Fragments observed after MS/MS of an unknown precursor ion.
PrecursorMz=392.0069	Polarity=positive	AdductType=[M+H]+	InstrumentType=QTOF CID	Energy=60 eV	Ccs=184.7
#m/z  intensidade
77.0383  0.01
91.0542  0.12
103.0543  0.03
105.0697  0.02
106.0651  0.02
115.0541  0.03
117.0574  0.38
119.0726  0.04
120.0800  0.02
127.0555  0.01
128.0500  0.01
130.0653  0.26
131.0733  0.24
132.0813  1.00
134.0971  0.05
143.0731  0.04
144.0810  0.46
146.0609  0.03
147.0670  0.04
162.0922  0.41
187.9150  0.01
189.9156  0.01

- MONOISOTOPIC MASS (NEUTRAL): 390.9990
- Precursor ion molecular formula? C16H15BrN3O2S+
- Formula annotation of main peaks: 162.0922 C10H12NO+; 144.0810 C10H10N+; 132.0813 C9H10N+; 130.0653 C9H8N+; 117.0574 C8H7N+
- The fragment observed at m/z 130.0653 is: C9H8N+
- From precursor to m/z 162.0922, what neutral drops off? C6H3BrN2OS
- Which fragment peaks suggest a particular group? 91.0542 = benzyl/tropylium
- Give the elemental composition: C16H14BrN3O2S
- What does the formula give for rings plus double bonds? 11
- Substructures: alcohol; aniline nitrogen; benzene ring; thiophene; aryl bromide
- Molecular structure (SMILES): OCC1CN(Cc2nc(-c3cc(Br)cs3)no2)c2ccccc21
